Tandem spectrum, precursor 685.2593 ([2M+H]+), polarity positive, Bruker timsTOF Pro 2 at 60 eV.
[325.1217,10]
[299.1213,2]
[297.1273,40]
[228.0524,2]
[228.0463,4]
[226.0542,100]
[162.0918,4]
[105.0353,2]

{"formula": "C15H22N2O5S", "precursor_ion": "C30H45N4O10S2+", "fragments": "325.1217 C15H21N2O4S+; 226.0542 C10H12NO3S+; 162.0918 C10H12NO+", "groups": "carboxylic acid, amide, sulfonamide, benzene ring", "smiles": "CC(C)NS(=O)(=O)c1ccc(C(=O)NCC(C)(C)C(=O)O)cc1", "name": "2,2-dimethyl-3-({4-[(propan-2-yl)sulfamoyl]phenyl}formamido)propanoic acid"}
